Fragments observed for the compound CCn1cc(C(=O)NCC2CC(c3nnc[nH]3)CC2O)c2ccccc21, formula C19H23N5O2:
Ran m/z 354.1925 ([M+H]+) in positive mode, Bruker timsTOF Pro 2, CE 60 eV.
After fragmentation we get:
* mz:172.0769 int:100
* mz:144.0455 int:79
* mz:116.0505 int:34
* mz:129.0585 int:9
* mz:157.0537 int:9
* mz:144.0823 int:9
* mz:89.0392 int:6
* mz:143.0742 int:4
* mz:117.0708 int:3
CCS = 191.6
